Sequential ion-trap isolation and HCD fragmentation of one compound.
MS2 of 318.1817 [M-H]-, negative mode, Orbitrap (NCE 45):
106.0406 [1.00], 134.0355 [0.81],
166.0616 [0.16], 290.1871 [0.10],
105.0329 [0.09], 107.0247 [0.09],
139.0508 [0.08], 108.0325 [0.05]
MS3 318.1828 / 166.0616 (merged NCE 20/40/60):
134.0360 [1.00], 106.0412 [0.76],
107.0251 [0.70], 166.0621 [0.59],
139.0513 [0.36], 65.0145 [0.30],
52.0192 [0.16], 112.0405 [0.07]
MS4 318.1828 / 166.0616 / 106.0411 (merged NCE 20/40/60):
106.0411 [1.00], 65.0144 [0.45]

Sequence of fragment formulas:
C17H24N3O3-, minus C10H16O gives C7H8N3O2-, minus C2H4O2 gives C5H4N3-
FORMULA: C17H25N3O3
SMILES: COC(=O)C1c2cn[nH]c2CN1C(=O)CCC1CCCCCC1
